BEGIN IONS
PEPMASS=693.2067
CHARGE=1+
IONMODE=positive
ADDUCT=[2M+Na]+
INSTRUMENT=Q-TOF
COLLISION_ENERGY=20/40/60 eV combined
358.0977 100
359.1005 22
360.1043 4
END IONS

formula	C16H15F2N3O3
precursor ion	C32H30F4N6NaO6+
rdbe	10
